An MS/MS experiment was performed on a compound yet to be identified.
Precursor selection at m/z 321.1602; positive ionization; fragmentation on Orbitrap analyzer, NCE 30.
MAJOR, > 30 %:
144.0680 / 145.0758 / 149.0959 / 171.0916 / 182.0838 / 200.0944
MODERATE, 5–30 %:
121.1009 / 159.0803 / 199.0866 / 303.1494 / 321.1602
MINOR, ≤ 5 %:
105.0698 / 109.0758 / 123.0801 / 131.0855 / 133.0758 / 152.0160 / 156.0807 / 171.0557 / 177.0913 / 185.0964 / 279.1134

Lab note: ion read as [M+H]+, so M = 321.1602 - 1.0073 = 320.1529 Da.
There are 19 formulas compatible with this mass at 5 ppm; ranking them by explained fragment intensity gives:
C20H20N2O2 +1.4 ppm, 100%
C17H21FN2O3 -2.2 ppm, 100%
C10H18F2N8O2 +2.6 ppm, 90%
C10H21FN8OS -4.3 ppm, 89%
C15H21ClN6 +4.1 ppm, 77%
Result: C20H20N2O2 (+1.4 ppm, RDBE 12). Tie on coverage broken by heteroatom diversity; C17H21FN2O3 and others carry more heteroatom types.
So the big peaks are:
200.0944 C12H12N2O+, loss of C8H9O
199.0866 C12H11N2O+, loss of C8H10O
182.0838 C12H10N2+, loss of C8H11O2
171.0916 C11H11N2+, loss of C9H10O2
159.0803 C11H11O+, loss of C9H10N2O
149.0959 C10H13O+, loss of C10H8N2O
145.0758 C9H9N2+, loss of C11H12O2
144.0680 C9H8N2+, loss of C11H13O2
121.1009 C9H13+, loss of C11H8N2O2
Fragment-to-structure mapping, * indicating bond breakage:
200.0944 *C(C)C(=O)Nc1cccc2cccnc12
199.0866 *C(C)C(=O)Nc1cccc2cccnc12
149.0959 *C(C)Oc1ccc(C)cc1C
145.0758 *Nc1cccc2cccnc12
Annotation: Cc1ccc(OC(C)C(=O)Nc2cccc3cccnc23)c(C)c1, C20H20N2O2
